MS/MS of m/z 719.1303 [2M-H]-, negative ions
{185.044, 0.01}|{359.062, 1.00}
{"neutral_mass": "360.0692", "formula": "C16H13FN4O3S", "fragments": "359.062 C16H12FN4O3S-", "rdbe": "12", "smiles": "CS(=O)(=O)c1ccc(F)c(C(=O)Nc2cccc(-c3nnc[nH]3)c2)c1", "name": "2-fluoro-5-methanesulfonyl-N-[3-(4H-1,2,4-triazol-3-yl)phenyl]benzamide", "instrument": "Bruker timsTOF Pro 2", "collision_energy": "20 eV", "ccs": "265.0"}
